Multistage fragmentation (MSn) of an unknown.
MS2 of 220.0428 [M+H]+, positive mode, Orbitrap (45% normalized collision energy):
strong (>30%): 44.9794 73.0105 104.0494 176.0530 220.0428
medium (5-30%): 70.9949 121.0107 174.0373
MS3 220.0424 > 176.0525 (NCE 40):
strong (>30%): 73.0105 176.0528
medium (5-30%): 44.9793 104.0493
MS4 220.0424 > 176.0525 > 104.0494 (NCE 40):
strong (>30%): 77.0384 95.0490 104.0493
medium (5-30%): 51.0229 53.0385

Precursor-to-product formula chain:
C11H10NO2S+ -(CO2)-> C10H10NS+
- Based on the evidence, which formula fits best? C11H9NO2S
- In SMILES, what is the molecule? Cc1nc(-c2ccccc2)sc1C(=O)O
